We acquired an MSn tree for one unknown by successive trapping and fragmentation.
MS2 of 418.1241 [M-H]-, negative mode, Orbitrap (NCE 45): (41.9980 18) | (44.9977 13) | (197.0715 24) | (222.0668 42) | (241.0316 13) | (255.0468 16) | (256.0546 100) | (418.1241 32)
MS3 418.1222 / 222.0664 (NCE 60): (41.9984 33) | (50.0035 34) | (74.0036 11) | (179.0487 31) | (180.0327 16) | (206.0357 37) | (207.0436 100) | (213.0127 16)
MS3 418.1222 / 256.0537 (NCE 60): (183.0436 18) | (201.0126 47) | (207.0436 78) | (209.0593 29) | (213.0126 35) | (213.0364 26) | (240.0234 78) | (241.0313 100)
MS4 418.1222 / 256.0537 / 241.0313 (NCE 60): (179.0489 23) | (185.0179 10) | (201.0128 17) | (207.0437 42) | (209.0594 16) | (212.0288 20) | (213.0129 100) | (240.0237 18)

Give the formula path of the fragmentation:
C23H20N3O3S-, minus C10H12O2S gives C13H8N3O-
C23H20N3O3S-, minus C10H10O2 gives C13H10N3OS-, minus CH3 gives C12H7N3OS-
Deduce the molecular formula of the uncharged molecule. C23H21N3O3S
Inferred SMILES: COc1cccc(CCC(=O)Nc2ccc3c(c2)Sc2ncccc2C(=O)N3C)c1
